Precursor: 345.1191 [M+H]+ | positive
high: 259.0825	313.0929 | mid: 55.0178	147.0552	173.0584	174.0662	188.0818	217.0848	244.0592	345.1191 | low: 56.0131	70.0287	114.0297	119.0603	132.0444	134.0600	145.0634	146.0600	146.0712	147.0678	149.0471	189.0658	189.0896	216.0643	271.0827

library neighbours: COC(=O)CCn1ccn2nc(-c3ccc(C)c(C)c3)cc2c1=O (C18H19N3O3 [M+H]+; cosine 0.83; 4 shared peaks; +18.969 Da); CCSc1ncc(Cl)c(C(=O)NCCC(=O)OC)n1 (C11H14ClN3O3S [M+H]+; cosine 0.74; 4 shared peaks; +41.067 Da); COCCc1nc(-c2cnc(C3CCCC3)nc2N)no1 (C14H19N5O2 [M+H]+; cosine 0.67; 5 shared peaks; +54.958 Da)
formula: C16H16N4O5
fragments: 313.0929 C15H13N4O4+, 271.0827 C13H11N4O3+, 259.0825 C12H11N4O3+, 55.0178 C3H3O+
rdbe: 11
smiles: COC(=O)CCn1nc2c(=O)n(-c3ccc(OC)cc3)ccn2c1=O
name: methyl 3-[7-(4-methoxyphenyl)-3,8-dioxo-2H,3H,7H,8H-[1,2,4]triazolo[4,3-a]pyrazin-2-yl]propanoate
instrument: Orbitrap ID-X, MSn scans merged into one pseudo-MS2
collision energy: merged NCE 15/20/40/60
